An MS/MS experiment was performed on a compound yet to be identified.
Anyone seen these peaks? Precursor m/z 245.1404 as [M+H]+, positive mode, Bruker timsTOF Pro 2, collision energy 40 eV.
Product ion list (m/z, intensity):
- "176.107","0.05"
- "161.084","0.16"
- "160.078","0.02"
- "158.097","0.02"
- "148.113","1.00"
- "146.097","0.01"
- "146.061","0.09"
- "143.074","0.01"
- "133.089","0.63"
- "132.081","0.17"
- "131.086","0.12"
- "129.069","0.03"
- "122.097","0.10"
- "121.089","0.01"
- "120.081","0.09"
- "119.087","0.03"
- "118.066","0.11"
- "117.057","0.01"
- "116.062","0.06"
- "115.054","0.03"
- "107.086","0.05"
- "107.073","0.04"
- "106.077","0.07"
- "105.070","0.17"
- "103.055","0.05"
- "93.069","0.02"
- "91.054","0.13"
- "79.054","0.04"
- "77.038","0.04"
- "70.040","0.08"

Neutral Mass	244.1324
Precursor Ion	C13H17N4O+
Fragments	148.113 C10H14N+; 133.089 C9H11N+; 132.081 C9H10N+; 105.070 C8H9+; 91.054 C7H7+
Formula	C13H16N4O
Rdbe	8
Groups	amide, benzene ring
Smiles	Cc1cc(C)cc(NC(=O)C(C)n2cncn2)c1
